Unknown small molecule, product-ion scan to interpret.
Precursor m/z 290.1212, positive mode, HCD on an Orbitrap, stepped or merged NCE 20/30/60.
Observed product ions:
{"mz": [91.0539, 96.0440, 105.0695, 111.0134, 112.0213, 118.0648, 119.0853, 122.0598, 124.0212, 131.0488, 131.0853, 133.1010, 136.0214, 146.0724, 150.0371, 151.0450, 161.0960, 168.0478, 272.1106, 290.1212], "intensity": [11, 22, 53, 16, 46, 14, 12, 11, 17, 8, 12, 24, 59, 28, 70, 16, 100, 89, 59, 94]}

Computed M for [M+H]+: 290.1212 - 1.0073 = 289.1139
5 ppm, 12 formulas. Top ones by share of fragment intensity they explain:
C16H19NO2S +0.9 ppm, 100%
C13H20FNO3S -3.0 ppm, 99%
C11H20ClN5S +3.9 ppm, 85%
Final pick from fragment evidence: C16H19NO2S, at +0.9 ppm, RDBE 8.
Fragment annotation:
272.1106 C16H18NOS+, loss of water (H2O)
168.0478 C8H10NOS+, loss of C8H10O
161.0960 C11H13O+, loss of C5H7NOS
150.0371 C8H8NS+, loss of C8H12O2
136.0214 C7H6NS+, loss of C9H14O2
Fragment-to-structure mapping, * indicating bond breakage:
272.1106 *C(COc1c(C)cccc1C)CSc1ccccn1
168.0478 *CC(O)CSc1ccccn1
161.0960 *CC(*)COc1c(C)cccc1C
150.0371 *CC(*)CSc1ccccn1
Our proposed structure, c1cc(C)c(OCC(O)CSc2ccccn2)c(C)c1, matches the formula C16H19NO2S.
